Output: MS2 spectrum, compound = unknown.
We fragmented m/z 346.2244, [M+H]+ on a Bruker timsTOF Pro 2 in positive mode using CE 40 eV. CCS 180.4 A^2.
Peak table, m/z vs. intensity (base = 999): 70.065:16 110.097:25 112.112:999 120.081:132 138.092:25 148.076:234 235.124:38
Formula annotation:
C18H27N5O2
Q: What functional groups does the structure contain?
amide, tertiary amine, aniline nitrogen, pyridine, piperazine, pyrrolidine
Putative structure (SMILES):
CC1(C)CCN(CC(=O)N2CCN(c3ncccc3C(N)=O)CC2)C1
